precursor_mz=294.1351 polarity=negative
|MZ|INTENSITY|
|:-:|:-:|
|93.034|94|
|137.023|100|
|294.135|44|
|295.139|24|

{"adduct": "[M-H]-", "neutral_mass": "295.1420", "candidate_formulas": "C15H21NO5 (+1.4 ppm), C12H22FNO6 (-2.5 ppm), C10H22ClN5O3 (+4.3 ppm), C14H22N3O2P (-8.8 ppm); 19 CHNOPSFCl formulas within 10 ppm", "formula": "C15H21NO5", "groups": "amide; alcohol; benzene ring", "smiles": "c1(OCC2CCCO2)ccccc1C(=O)NCC(O)CO", "instrument": "Bruker timsTOF Pro 2", "collision_energy": "stepped 20/40/60 eV", "ccs": "169.1"}
